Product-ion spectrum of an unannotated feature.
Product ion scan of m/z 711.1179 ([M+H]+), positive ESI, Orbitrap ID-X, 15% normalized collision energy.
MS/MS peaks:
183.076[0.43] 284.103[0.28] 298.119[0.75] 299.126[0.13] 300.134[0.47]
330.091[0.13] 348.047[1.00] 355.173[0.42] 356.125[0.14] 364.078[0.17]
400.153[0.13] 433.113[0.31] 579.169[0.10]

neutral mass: 710.1110
precursor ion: C31H31N6O6S4+
fragments: 348.047 C15H14N3O3S2+; 330.091 C16H16N3O3S+; 284.103 C15H14N3O3+; 183.076 C8H11N2O3+
formula: C31H30N6O6S4
rdbe: 20
class: Indoles and derivatives / Pyrroloindoles
groups: lactam; alcohol; aniline nitrogen; benzene ring; indole; piperazine; pyrrolidine
smiles: C(c1cn(C23CC45SSC(CO)(C(=O)N4C2Nc2ccccc23)N(C)C5=O)c2ccccc12)C12SSC(CO)(C(=O)N1C)N(C)C2=O
name: Chetomin
